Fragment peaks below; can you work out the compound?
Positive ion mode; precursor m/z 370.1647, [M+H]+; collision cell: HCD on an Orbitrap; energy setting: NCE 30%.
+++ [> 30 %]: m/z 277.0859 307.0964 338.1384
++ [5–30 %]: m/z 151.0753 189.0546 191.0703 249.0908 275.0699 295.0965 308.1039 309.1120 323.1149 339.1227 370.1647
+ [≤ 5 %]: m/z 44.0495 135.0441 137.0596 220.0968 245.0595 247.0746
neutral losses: CH5N (methylamine) to 339.1227, CH4O (methanol) to 338.1384
formula: C21H23NO5
class: Organoheterocyclic compounds > Benzazepines
np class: Alkaloids / Tyrosine alkaloids / Isoquinoline alkaloids
groups: phenol; methoxy; tertiary amine; benzene ring
name: Fumaritridine
smiles: COc1cc2c(cc1O)C1(OC)Cc3ccc4c(c3C1N(C)CC2)OCO4
reported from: Fumaria rostellata
